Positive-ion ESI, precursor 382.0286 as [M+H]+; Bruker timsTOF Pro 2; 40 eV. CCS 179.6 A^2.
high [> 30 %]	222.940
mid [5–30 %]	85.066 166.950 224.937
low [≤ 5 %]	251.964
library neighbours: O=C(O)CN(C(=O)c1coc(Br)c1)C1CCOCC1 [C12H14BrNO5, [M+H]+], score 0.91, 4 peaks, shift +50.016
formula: C16H16BrNO5
fragments: 222.940 C9H4BrO2+, 166.950 C7H4Br+, 85.066 C5H9O+
smiles: c1c(C(=O)N(CC(=O)O)C2CCOCC2)oc2ccc(Br)cc12
